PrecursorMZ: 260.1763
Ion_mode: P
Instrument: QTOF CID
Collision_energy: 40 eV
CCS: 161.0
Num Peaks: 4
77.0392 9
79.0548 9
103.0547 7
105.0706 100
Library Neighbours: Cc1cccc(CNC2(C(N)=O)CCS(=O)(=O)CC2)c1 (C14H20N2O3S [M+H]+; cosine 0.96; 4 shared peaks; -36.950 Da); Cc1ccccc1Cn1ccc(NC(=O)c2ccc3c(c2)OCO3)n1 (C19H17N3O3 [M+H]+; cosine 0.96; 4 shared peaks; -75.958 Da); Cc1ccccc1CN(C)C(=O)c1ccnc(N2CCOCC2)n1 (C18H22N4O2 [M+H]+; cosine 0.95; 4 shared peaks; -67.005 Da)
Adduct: [M+H]+
Formula: C15H21N3O
Fragments: 105.0706 C8H9+; 103.0547 C8H7+; 79.0548 C6H7+; 77.0392 C6H5+
Diagnostic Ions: 77.0392 = phenyl
Smiles: CCc1nc(CN(CC)Cc2ccccc2C)no1
